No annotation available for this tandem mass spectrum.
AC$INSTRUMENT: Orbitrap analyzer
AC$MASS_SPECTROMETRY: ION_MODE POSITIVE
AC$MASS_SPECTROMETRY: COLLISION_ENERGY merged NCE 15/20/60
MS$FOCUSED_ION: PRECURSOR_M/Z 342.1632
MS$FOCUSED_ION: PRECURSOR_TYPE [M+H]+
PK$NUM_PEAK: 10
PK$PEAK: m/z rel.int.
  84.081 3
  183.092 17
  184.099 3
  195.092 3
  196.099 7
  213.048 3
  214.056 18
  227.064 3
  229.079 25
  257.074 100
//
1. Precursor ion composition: C19H24N3OS+
2. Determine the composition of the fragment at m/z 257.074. C14H13N2OS+
3. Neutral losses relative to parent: C5H11N (piperidine) to 257.074
4. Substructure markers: 84.081 = tetrahydropyridinium (piperidine type)
5. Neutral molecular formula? C19H23N3OS
6. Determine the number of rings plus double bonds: 10
7. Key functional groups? amide, thioether, benzene ring, piperidine
8. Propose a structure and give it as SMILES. N1(C(=O)CSc2ccc(-c3ccc(C)cc3C)nn2)CCCCC1
